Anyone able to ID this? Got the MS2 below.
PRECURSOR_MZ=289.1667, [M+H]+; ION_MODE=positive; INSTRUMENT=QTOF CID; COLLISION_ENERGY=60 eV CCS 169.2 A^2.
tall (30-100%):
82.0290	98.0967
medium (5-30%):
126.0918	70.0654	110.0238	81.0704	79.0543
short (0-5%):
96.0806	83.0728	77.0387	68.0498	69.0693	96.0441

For [M+H]+ the neutral molecule weighs 289.1667 - 1.0073 = 288.1594.
Elemental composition C15H20N4O2 (+2.8 ppm, RDBE 8), picked from 16 formulas within 10 ppm.
Can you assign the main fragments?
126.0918 C7H12NO+, loss of C8H9N3O
110.0238 C5H4NO2+, loss of C10H17N3
98.0967 C6H12N+, loss of C9H9N3O2
82.0290 C4H4NO+, loss of C11H17N3O
81.0704 C6H9+, loss of C9H12N4O2
79.0543 C6H7+, loss of C9H14N4O2
70.0654 C4H8N+, loss of C11H13N3O2
Q: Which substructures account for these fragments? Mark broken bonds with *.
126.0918 *CC1CCCCN1C(*)=O
110.0238 *C(=O)c1cc(C)no1
98.0967 *CC1CCCCN1*
82.0290 *c1cc(C)no1
The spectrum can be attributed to 1-(3-methyl-1,2-oxazole-5-carbonyl)-2-[(4-methyl-1H-pyrazol-1-yl)methyl]piperidine, C15H20N4O2, C(C1CCCCN1C(=O)c1cc(C)no1)n1cc(C)cn1.
